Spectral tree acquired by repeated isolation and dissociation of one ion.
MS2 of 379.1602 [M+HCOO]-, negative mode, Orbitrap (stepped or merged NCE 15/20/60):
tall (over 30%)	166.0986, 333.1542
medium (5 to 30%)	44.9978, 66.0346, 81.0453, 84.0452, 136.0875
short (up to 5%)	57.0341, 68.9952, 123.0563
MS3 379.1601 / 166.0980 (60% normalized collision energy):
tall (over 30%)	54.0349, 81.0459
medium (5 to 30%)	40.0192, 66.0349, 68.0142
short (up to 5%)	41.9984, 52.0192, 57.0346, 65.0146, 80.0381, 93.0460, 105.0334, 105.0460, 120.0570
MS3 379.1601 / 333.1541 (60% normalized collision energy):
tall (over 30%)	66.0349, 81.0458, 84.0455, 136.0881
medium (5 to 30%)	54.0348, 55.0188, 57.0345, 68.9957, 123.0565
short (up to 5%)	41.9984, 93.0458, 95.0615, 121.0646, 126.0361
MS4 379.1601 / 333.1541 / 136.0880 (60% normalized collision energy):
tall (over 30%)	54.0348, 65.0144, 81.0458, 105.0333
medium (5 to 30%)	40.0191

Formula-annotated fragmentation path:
C15H22F3N4O4-, minus C7H10F3NO3 gives C8H12N3O-
C15H22F3N4O4-, minus CH2O2 gives C14H20F3N4O2-, minus C7H10F3NO2 gives C7H10N3-
Question: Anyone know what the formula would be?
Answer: C14H21F3N4O2
Question: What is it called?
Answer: 2-(1-methyl-1H-pyrazol-5-yl)-N-[(2S)-1,1,1-trifluoro-3-methylbutan-2-yl]morpholine-4-carboxamide
Question: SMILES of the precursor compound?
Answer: CC(C)C(NC(=O)N1CCOC(c2ccnn2C)C1)C(F)(F)F
